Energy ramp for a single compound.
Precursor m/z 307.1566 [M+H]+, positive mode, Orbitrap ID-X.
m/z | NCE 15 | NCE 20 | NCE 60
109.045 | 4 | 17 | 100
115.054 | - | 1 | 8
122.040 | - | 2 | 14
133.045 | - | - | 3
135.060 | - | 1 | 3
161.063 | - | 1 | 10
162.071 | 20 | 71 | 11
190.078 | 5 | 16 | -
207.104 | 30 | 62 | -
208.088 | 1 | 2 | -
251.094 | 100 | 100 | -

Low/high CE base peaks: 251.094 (C11H12FN4O2+) / 109.045 (C7H6F+).
Determine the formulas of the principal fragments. 251.094 C11H12FN4O2+; 207.104 C10H12FN4+; 190.078 C10H9FN3+; 109.045 C7H6F+
Elemental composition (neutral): C15H19FN4O2
What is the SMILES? CC(C)(C)OC(=O)NCc1cn(Cc2ccccc2F)nn1
What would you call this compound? tert-butyl N-({1-[(2-fluorophenyl)methyl]-1H-1,2,3-triazol-4-yl}methyl)carbamate
